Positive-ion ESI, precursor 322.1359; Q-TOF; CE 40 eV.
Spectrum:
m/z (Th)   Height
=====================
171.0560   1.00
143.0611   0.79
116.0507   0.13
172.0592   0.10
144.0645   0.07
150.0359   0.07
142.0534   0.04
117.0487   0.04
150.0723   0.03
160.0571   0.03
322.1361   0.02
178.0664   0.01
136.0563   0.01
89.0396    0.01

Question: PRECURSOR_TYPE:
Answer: [M+H]+
Question: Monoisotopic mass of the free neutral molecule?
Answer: 321.1277
Question: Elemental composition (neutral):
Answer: C19H16FN3O
Question: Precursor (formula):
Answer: C19H17FN3O+
Question: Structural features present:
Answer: amide; benzene ring; pyrazole; aryl fluoride
Question: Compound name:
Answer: 6-fluoro-1-[3-(1H-pyrazol-1-yl)benzoyl]-1,2,3,4-tetrahydroquinoline
Question: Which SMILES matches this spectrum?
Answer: O=C(c1cccc(-n2cccn2)c1)N1CCCc2cc(F)ccc21
